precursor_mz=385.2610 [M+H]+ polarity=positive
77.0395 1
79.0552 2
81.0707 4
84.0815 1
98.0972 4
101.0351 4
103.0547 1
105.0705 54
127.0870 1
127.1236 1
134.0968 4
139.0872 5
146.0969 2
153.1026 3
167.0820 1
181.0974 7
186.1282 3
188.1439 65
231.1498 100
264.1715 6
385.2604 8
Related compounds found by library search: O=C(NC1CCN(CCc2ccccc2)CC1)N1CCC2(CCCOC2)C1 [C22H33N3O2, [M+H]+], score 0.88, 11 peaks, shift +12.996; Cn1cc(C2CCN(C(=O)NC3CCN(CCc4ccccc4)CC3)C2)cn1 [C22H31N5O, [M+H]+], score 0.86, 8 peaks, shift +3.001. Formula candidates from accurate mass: C12H33FN10OS (-1.6 ppm), C22H32N4O2 (+3.1 ppm), C27H32N2 (-7.4 ppm); 36 CHNOPSFCl formulas within 10 ppm. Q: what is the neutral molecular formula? C22H32N4O2. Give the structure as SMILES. O=C1CN(C(=O)NC2CCN(CCc3ccccc3)CC2)C2CCCCC2N1. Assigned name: 3-oxo-N-[1-(2-phenylethyl)piperidin-4-yl]-decahydroquinoxaline-1-carboxamide. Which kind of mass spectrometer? Bruker timsTOF Pro 2. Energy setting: 40 eV. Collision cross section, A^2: 196.7.
